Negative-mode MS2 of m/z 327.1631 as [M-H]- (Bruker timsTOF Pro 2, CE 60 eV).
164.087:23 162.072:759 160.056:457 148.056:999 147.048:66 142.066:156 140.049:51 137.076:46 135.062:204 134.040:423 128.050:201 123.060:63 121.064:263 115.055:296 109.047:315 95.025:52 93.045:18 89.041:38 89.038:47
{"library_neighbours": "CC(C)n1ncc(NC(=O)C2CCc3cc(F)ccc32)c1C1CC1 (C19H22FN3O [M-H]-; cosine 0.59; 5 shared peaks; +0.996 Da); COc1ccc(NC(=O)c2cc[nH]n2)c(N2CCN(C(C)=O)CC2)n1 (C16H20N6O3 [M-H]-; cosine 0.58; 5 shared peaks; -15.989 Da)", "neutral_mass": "328.1699", "formula": "C18H21FN4O", "rdbe": "10", "smiles": "Cc1cc(F)cc2c1CN(C(=O)Nc1cn(C)nc1C1CC1)CC2"}
